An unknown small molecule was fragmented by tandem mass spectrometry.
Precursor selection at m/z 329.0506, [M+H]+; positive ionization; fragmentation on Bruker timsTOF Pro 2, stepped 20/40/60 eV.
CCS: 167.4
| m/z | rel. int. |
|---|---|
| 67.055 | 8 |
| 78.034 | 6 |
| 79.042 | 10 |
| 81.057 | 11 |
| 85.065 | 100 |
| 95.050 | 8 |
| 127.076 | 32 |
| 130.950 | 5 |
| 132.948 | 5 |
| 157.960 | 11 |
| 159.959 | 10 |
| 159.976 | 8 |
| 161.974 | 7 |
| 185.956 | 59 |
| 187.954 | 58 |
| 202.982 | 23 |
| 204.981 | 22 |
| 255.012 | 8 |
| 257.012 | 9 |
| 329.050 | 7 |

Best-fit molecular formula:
C13H17BrN2O3
Functional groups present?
ester; amide; methoxy; aryl bromide
Candidate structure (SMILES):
COC(=O)CC(NC(=O)c1cc(Br)cn1C)C1CC1
Structure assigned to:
methyl 3-[(4-bromo-1-methyl-1H-pyrrol-2-yl)formamido]-3-cyclopropylpropanoate
